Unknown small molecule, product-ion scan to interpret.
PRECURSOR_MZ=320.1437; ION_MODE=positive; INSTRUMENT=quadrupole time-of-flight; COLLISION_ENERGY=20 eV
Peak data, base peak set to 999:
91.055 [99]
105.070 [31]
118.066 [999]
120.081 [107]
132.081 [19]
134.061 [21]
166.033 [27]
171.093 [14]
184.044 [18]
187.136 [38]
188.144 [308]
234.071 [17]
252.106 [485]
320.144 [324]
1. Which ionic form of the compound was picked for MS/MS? [M+H]+
2. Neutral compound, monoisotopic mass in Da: 319.1354
3. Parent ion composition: C16H22N3O2S+
4. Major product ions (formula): 252.106 C13H18NO2S+, 120.081 C8H10N+, 118.066 C8H8N+
5. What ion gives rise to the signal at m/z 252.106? C13H18NO2S+
6. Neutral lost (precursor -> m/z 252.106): C3H4N2
7. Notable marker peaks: 91.055 = benzyl/tropylium
8. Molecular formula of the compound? C16H21N3O2S
9. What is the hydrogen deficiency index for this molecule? 8
10. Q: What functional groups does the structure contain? sulfonamide; benzene ring; pyrazole
11. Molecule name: 1-(1-methylcyclopropyl)-N-({4-[(1H-pyrazol-1-yl)methyl]phenyl}methyl)methanesulfonamide
12. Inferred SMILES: CC1(CS(=O)(=O)NCc2ccc(Cn3cccn3)cc2)CC1
